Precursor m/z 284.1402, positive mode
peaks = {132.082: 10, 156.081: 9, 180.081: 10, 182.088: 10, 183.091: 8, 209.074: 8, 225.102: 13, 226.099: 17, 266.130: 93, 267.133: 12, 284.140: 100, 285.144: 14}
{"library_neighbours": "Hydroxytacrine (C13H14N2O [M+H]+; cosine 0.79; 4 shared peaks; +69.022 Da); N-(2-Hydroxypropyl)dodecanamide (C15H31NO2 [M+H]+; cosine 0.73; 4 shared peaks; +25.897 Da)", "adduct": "[M+H]+", "candidate_formulas": "C11H20F3N3S (-0.3 ppm), C13H18FN3O3 (-1.0 ppm), C16H17N3O2 (+3.0 ppm), C11H23FNO4P (-6.9 ppm), C13H21N3O2S (-8.9 ppm); 20 CHNOPSFCl formulas within 10 ppm", "formula": "C16H17N3O2", "fragments": "266.130 C16H16N3O+, 226.099 C13H12N3O+, 132.082 C9H10N+", "neutral_losses": "H2O (water) to 266.130", "smiles": "O(C)c1cc(C(=O)N2c3ccccc3CC2(C)C)ncn1", "instrument": "Bruker timsTOF Pro 2", "collision_energy": "20/40/60 eV combined", "ccs": "166.1"}
